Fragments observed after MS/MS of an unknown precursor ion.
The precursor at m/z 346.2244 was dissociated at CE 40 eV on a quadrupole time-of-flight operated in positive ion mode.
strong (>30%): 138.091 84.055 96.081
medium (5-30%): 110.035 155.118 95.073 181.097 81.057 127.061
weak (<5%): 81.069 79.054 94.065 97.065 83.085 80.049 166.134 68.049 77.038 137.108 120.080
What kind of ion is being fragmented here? [M+H]+
What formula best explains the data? C18H27N5O2
Propose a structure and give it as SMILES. Cc1noc(C)c1CC(C)NC(=O)Nc1ccnn1C1CCCCC1
